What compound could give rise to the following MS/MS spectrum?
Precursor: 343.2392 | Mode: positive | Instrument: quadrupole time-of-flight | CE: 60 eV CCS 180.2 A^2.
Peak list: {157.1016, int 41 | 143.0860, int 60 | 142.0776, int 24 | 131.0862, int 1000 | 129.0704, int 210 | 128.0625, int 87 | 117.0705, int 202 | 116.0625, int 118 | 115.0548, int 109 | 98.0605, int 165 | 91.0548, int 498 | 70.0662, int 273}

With [M+H]+ as the ion type, we get M = 343.2392 - 1.0073 = 342.2319.
How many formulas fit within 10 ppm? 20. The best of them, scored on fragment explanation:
C21H30N2O2 +3.5 ppm, 90%
C16H28F2N6 -7.1 ppm, 69%
C14H27FN8O +8.0 ppm, 75%
C26H30 -8.3 ppm, 84%
C26H30 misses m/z 98.0605; C21H30N2O2 gets it as C5H8NO+.
We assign C21H30N2O2, which fits the MS/MS peaks best (+3.5 ppm; RDBE = 8).
MS2 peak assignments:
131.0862 C10H11+, loss of C11H20N2O2
129.0704 C10H9+, loss of C11H22N2O2
117.0705 C9H9+, loss of C12H22N2O2
116.0625 C9H8+, loss of C12H23N2O2
98.0605 C5H8NO+, loss of C16H23NO
91.0548 C7H7+, loss of C14H24N2O2; benzyl/tropylium
70.0662 C4H8N+, loss of C17H23NO2; pyrrolinium (proline/pyrrolidine immonium)
Q: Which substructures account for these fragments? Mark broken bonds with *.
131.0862 *C1CCCc2ccccc21
129.0704 *C1CCCc2ccccc21
117.0705 *CCCc1ccccc1*
116.0625 *CCCc1ccccc1*
Confirmed: CC1(CNC(=O)N2CCCC2CC2CCCc3ccccc32)COC1 (C21H30N2O2).
